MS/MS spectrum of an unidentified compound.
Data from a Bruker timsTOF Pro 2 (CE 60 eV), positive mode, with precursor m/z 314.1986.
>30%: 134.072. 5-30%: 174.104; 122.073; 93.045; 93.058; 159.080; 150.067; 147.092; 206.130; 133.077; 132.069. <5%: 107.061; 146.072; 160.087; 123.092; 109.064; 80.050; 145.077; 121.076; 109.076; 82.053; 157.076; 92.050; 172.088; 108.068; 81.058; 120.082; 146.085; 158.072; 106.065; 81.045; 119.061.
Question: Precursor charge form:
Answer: [M+H]+
Question: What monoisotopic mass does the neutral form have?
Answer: 313.1903
Question: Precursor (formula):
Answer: C17H24N5O+
Question: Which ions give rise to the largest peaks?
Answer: 206.130 C11H16N3O+, 174.104 C10H12N3+, 150.067 C7H8N3O+, 147.092 C9H11N2+, 134.072 C7H8N3+, 122.073 C6H8N3+, 93.058 C6H7N+, 93.045 C5H5N2+
Question: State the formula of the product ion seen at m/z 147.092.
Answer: C9H11N2+
Question: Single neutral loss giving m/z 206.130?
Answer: C6H8N2
Question: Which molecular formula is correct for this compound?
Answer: C17H23N5O
Question: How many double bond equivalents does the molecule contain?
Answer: 9
Question: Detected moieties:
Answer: methoxy, pyridine, pyrrolidine, pyrimidine
Question: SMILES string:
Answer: c1cc(NCC2CC(OC)CN2c2cc(C)ncn2)cc(C)n1
Question: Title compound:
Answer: N-{[(2S,4S)-4-methoxy-1-(6-methylpyrimidin-4-yl)pyrrolidin-2-yl]methyl}-2-methylpyridin-4-amine
